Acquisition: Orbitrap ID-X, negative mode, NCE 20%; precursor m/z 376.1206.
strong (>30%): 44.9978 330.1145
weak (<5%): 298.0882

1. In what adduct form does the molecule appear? [M+HCOO]-
2. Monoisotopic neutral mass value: 331.1220
3. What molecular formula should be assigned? C18H18FNO4
4. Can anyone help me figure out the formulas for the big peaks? 330.1145 C18H17FNO4-, 44.9978 CHO2-
5. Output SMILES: COC(=O)c1ccc(C(=O)NCC(OC)c2cccc(F)c2)cc1
